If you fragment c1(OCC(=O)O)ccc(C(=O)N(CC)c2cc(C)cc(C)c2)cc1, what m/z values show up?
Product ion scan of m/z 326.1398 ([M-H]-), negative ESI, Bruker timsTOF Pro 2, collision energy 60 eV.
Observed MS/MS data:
# mz  abundance  annotation
91.0186  0.041  C6H3O-
92.0271  0.731  C6H4O-
120.0212  0.063  C7H4O2-
120.0815  0.849  C8H10N-
121.0291  0.272  C7H5O2-
144.0810  0.093  C10H10N-
146.0974  1.000  C10H12N-
148.1132  0.525  C10H14N-
238.0879  0.328  C15H12NO2-
CCS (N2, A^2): 182.6
